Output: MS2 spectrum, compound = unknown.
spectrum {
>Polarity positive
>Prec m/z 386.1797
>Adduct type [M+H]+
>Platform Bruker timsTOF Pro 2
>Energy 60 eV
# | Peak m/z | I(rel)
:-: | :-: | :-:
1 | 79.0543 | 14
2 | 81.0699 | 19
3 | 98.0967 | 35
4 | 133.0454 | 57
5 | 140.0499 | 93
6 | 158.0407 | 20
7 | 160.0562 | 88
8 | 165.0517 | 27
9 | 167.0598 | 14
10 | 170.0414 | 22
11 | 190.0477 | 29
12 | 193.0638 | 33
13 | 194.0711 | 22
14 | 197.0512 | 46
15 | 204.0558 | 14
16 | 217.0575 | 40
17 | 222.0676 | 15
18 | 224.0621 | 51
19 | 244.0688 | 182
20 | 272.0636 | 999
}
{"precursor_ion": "C20H22F2N5O+", "fragments": "272.0636 C14H8F2N3O+; 244.0688 C13H8F2N3+; 224.0621 C13H7FN3+", "formula": "C20H21F2N5O", "rdbe": "12", "smiles": "NCC1CCCCN1C(=O)c1cnn2c(-c3ccccc3)cc(C(F)F)nc12"}
